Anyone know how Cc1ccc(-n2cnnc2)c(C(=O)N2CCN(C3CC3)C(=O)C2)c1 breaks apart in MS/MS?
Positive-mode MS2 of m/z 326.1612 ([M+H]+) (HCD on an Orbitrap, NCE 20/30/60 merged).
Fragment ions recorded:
ABUNDANT at m/z 326.1613 / 159.0550 / 186.0662 / 104.0491.
LESS ABUNDANT at m/z 113.1073 / 144.0441 / 298.1667 / 111.0916 / 187.0866 / 131.0601 / 241.1087 / 130.0649.
